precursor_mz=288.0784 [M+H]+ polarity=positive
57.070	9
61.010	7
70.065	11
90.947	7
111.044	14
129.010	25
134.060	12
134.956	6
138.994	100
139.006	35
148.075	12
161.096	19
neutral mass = 287.0713
formula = C16H14ClNO2
precursor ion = C16H15ClNO2+
fragments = 148.075 C9H10NO+; 138.994 C7H4ClO+; 134.060 C8H8NO+
instrument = Orbitrap ID-X
collision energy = NCE 60
